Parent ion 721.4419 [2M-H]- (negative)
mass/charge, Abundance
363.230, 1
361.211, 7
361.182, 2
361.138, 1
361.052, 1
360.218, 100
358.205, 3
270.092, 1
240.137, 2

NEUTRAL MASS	361.2253
FORMULA	C21H31NO4
FRAGMENTS	360.218 C21H30NO4-
RDBE	7
SMILES	COCC1(C(=O)O)CCCN(C(=O)CCc2ccc(C(C)(C)C)cc2)C1
INSTRUMENT	Bruker timsTOF Pro 2
COLLISION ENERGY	20 eV
CCS	270.2
